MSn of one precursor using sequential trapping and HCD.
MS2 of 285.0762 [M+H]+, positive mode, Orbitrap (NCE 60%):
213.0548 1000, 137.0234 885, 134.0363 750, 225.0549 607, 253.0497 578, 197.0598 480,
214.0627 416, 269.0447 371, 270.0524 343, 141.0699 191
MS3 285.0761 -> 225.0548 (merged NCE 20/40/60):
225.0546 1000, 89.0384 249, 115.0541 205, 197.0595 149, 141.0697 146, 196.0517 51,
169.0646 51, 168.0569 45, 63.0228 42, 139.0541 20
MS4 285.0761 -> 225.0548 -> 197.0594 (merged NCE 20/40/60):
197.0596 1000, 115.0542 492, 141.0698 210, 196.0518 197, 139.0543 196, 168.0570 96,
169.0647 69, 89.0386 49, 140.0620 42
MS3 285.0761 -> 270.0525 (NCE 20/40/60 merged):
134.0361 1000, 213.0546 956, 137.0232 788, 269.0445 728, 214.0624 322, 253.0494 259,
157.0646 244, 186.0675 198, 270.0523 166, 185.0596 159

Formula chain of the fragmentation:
C16H13O5+ -(C2H4O2)-> C14H9O3+ -(CO)-> C13H9O2+
C16H13O5+ -(CH3)-> C15H10O5+
1. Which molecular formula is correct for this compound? C16H12O5
2. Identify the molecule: 3'-Methoxydaidzein
3. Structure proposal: COc1cc(-c2coc3cc(O)ccc3c2=O)ccc1O
